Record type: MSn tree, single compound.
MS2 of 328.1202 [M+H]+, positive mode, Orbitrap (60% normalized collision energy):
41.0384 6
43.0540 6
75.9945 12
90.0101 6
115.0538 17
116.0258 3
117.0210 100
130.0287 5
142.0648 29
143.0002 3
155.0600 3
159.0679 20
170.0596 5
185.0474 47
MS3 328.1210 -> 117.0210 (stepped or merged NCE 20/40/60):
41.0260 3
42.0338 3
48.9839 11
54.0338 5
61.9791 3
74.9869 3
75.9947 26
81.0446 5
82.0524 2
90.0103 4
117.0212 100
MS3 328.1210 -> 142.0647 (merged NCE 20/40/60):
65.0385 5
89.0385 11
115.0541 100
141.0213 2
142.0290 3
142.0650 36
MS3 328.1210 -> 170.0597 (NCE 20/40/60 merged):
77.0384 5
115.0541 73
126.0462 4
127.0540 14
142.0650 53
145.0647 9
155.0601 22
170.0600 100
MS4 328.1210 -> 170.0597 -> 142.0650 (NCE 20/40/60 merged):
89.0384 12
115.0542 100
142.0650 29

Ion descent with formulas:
C18H19ClN3O+ -(C14H13NO)-> C4H6ClN2+
C18H19ClN3O+ -(C8H11ClN2O)-> C10H8N+
C18H19ClN3O+ -(C7H11ClN2)-> C11H8NO+ -(CO)-> C10H8N+
What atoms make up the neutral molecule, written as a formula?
C18H18ClN3O
Connectivity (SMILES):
CCCc1nn(C)c(C(=O)Nc2cccc3ccccc23)c1Cl
